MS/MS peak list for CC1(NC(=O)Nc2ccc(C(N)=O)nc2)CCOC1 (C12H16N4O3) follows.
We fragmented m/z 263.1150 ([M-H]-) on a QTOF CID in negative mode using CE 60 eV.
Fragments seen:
(136.053, 25) C6H6N3O-; (118.041, 17) C6H4N3-; (93.047, 100) C5H5N2-; (91.031, 4) C5H3N2-
CCS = 164.5
